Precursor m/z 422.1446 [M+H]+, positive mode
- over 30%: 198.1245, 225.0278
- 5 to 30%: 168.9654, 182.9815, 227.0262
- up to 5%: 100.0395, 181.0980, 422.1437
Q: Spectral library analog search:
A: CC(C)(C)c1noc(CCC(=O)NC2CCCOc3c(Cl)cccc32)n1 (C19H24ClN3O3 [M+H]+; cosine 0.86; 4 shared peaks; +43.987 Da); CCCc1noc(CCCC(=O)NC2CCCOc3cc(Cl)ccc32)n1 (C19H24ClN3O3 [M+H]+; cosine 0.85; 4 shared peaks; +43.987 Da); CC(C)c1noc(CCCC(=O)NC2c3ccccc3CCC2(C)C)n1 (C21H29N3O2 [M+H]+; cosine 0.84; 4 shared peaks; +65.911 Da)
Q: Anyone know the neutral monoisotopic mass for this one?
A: 421.1365
Q: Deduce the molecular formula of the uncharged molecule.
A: C20H28BrN3O2
Q: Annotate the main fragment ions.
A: 225.0278 C11H14Br+; 198.1245 C9H16N3O2+; 182.9815 C8H8Br+; 181.0980 C9H13N2O2+
Q: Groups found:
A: amide, benzene ring, aryl bromide
Q: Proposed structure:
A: CC(C)C(C)(NC(=O)CCc1nc(C(C)(C)C)no1)c1ccc(Br)cc1
Q: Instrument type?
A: Bruker timsTOF Pro 2
Q: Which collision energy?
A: 20 eV
Q: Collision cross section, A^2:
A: 195.2
